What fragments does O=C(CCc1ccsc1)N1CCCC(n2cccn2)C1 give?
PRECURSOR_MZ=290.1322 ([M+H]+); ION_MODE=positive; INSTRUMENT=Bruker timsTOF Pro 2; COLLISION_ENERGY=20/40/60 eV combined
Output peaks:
> 84.0811/100.0 "C5H10N+"
> 97.0110/19.4 "C5H5S+"
> 111.0267/8.9 "C6H7S+"
> 152.1189/14.5 "C8H14N3+"
> 222.0952/26.0 "C12H16NOS+"
> 290.1328/45.9 "C15H20N3OS+"
